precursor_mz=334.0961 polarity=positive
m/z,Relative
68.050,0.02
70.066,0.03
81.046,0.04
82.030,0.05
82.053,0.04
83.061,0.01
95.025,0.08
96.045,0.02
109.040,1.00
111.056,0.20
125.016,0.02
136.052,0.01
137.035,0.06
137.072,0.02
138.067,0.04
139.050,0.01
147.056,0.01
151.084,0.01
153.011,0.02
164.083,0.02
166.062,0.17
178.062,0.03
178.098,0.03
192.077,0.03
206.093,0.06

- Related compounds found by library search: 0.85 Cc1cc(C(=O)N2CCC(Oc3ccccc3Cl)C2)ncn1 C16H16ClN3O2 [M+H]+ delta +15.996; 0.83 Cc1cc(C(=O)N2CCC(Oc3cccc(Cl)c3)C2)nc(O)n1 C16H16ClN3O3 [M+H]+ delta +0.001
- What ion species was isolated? [M+H]+
- Candidate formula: C16H16ClN3O3
- Molecular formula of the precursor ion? C16H17ClN3O3+
- Key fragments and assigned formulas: 166.062 C7H8N3O2+; 111.056 C5H7N2O+; 109.040 C5H5N2O+
- Diagnostic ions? 70.066 = pyrrolinium (proline/pyrrolidine immonium)
- Sum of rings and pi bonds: 10
- Which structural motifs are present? amide, methoxy, benzene ring, pyrrolidine, pyrimidine, aryl chloride
- Suggested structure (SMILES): COc1nccc(C(=O)N2CCC(Oc3cccc(Cl)c3)C2)n1
- Instrument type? Bruker timsTOF Pro 2
- CE: 40 eV
- CCS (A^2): 173.4
